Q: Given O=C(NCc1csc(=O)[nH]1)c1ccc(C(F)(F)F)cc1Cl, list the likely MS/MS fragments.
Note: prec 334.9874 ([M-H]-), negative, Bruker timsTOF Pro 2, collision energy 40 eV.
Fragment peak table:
Peak m/z	int
70.9844	0.06
95.0253	0.72
95.0401	0.09
99.9864	1.00
170.0191	0.15
178.9862	0.08
178.9904	0.06
201.0000	0.13
212.0319	0.90
221.9938	0.09
222.0175	0.30
229.9892	0.77
233.9916	0.08
256.0033	0.09
257.9832	0.11
CCS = 171.0
